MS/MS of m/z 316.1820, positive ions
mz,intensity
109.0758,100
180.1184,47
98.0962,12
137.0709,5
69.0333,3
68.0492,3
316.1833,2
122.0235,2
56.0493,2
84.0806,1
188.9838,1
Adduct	[M+H]+
Candidate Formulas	C18H22FN3O (+0.1 ppm), C10H24ClF2N7 (-0.8 ppm), C8H20F3N9O (+1.4 ppm), C13H22F5N3 (+4.2 ppm); 10 CHNOPSFCl formulas within 5 ppm
Formula	C18H22FN3O
Smiles	c1(C)n[nH]c(C)c1CC(=O)N1CCC(c2ccccc2F)CC1
Name	2-(3,5-dimethyl-1H-pyrazol-4-yl)-1-[4-(2-fluorophenyl)piperidin-1-yl]ethan-1-one
Instrument	Orbitrap ID-X
Collision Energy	NCE 45
